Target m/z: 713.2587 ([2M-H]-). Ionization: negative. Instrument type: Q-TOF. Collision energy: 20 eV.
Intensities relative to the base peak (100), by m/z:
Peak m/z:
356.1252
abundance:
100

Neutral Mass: 357.1325
Formula: C18H19N3O5
Precursor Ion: C36H37N6O10-
Fragments: 356.1252 C18H18N3O5-
